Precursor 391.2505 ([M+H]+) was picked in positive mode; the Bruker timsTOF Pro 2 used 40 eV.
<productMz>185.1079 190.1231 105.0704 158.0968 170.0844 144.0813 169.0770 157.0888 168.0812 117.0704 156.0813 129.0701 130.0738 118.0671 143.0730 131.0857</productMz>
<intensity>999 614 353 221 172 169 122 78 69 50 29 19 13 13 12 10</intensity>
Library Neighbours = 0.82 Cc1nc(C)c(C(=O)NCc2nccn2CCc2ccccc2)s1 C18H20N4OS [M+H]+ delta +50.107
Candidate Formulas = C21H39FOS2 (+1.5 ppm), C24H30N4O (+3.2 ppm), C13H30N10O4 (-4.9 ppm), C21H36F2O2S (+7.2 ppm), C16H29F3N8 (-9.0 ppm); 39 CHNOPSFCl formulas within 10 ppm
Formula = C24H30N4O
Precursor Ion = C24H31N4O+
Smiles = Cc1ccc(CNCc2ccccc2CN2CCC(O)C2)c(-c2cnn(C)c2)c1
